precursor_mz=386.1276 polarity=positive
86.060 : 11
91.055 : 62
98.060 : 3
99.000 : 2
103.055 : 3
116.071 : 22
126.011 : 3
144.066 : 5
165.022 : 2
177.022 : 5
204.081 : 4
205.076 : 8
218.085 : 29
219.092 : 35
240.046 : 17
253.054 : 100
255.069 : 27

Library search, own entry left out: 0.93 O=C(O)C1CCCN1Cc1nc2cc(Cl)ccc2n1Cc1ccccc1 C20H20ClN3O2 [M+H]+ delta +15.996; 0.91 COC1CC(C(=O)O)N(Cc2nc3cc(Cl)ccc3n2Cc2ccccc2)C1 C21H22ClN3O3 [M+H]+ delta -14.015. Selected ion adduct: [M+H]+. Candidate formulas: C18H25ClNO4P (-1.7 ppm), C13H19F4N5O2S (+2.0 ppm), C20H20ClN3O3 (+2.6 ppm), C23H16FN3O2 (-6.1 ppm); 121 CHNOPSFCl formulas within 10 ppm. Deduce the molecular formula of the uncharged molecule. C20H20ClN3O3. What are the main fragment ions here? 255.069 C15H12ClN2+, 253.054 C15H10ClN2+, 219.092 C15H11N2+, 218.085 C15H10N2+, 205.076 C14H9N2+, 116.071 C5H10NO2+, 91.055 C7H7+, 86.060 C4H8NO+. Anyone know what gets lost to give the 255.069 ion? C5H9NO3. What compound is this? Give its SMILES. O=C(O)C1COCCN1Cc1nc2cc(Cl)ccc2n1Cc1ccccc1. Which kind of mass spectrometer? Bruker timsTOF Pro 2. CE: 60 eV. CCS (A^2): 190.3.
